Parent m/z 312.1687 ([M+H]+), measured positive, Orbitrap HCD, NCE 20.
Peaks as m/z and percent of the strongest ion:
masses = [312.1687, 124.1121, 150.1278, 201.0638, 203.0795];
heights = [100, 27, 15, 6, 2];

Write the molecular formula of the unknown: C16H20F3N3. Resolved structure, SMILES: FC(F)(F)c1cccnc1N1CC(N2CC3CCCC3C2)C1.
